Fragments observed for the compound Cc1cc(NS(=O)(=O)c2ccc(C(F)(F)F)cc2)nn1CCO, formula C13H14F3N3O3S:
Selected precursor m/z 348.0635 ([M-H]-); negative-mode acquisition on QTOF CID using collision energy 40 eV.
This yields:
#peak_mz, I, Annotation
145.027, 0.51, C7H4F3-
160.038, 1.00, 
161.022, 0.30, 
208.989, 0.76, C7H4F3O2S-
224.000, 0.82, C7H5F3NO2S-
238.060, 0.17, 
239.067, 0.63, 
304.036, 0.42, C11H9F3N3O2S-
CCS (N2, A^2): 175.2
